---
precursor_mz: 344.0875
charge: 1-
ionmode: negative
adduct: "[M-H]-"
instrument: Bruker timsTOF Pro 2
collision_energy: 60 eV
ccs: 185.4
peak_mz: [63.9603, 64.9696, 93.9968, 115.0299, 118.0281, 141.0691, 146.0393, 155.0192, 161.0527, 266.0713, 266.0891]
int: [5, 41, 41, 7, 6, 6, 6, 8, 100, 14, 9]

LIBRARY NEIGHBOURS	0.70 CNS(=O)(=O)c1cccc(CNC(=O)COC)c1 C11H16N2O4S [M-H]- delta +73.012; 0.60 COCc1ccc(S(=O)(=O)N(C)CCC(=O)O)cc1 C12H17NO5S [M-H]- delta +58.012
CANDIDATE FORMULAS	C17H16FN3O2S (+0.1 ppm), C19H17ClFNO2 (+4.6 ppm), C16H21ClFNO2S (-5.2 ppm), C15H15F4N3S (+7.2 ppm), C14H20NO7P (-8.6 ppm); 82 CHNOPSFCl formulas within 10 ppm
FORMULA	C17H16FN3O2S
SMILES	c1cc(F)c2nccc(NCc3cccc(S(=O)(=O)NC)c3)c2c1
